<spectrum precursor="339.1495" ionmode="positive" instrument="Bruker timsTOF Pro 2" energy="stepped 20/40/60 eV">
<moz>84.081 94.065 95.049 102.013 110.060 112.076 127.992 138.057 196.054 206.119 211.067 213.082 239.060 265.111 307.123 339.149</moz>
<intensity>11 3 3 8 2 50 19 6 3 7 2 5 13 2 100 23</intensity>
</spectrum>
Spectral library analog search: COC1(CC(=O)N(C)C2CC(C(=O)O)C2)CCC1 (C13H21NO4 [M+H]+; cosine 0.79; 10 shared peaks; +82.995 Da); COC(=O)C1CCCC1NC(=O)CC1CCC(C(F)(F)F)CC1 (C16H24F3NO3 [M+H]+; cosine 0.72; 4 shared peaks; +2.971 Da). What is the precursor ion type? [M+H]+. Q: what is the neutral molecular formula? C15H22N4O3S. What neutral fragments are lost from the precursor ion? CH4O (methanol) to 307.123. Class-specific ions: 84.081 = tetrahydropyridinium (piperidine type). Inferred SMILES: COC1(CC(=O)N2CCC(C(=O)Nc3nncs3)CC2)CCC1. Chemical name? 1-[2-(1-methoxycyclobutyl)acetyl]-N-(1,3,4-thiadiazol-2-yl)piperidine-4-carboxamide.
